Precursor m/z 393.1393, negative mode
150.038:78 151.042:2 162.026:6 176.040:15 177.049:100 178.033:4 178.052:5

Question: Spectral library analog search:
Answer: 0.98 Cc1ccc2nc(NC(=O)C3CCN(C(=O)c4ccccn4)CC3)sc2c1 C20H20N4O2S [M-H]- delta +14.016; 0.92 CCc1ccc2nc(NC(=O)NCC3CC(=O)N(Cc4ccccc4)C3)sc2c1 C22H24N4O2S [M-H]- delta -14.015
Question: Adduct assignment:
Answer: [M-H]-
Question: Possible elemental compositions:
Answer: C21H22N4O2S (+0.6 ppm), C11H26N2O13 (+7.8 ppm), C18H26N4O2S2 (-8.0 ppm); 143 CHNOPSFCl formulas within 10 ppm
Question: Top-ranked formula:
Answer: C21H22N4O2S
Question: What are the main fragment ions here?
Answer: 177.049 C9H9N2S-; 176.040 C9H8N2S-; 162.026 C8H6N2S-; 150.038 C8H8NS-
Question: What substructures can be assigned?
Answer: amide, benzene ring, pyridine, piperidine, thiazole
Question: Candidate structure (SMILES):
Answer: Cc1cc(C)c2nc(NC(=O)C3CCN(C(=O)c4ccccn4)CC3)sc2c1
Question: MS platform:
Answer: Bruker timsTOF Pro 2
Question: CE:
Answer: 60 eV
Question: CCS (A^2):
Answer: 207.0
